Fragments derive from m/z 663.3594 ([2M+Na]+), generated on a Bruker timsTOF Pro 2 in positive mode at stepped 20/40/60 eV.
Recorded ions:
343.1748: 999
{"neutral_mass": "320.1848", "formula": "C16H24N4O3", "precursor_ion": "C32H48N8NaO6+", "fragments": "343.1748 C16H24N4NaO3+"}
